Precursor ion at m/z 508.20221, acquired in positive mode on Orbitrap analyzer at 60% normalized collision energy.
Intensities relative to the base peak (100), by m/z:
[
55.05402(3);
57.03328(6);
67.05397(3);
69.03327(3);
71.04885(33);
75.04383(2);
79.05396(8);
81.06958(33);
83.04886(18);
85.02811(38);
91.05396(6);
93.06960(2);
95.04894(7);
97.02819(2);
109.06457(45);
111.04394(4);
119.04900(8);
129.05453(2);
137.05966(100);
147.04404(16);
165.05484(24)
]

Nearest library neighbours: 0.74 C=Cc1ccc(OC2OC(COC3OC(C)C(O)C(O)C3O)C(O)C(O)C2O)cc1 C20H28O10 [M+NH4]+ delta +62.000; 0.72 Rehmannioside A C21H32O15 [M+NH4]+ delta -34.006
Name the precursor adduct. [M+NH4]+
Anyone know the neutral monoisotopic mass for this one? 490.1686
Formula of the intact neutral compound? C21H30O13
npclassifier: Terpenoids > Monoterpenoids > Iridoids monoterpenoids
Any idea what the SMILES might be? CC1=CC(=O)C2(OC3OC(C)C(O)C(O)C3O)C=COC(OC3OC(CO)C(O)C(O)C3O)C12
Compound: Teucardoside
Organisms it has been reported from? Teucrium polium, Teucrium hircanicum, among others
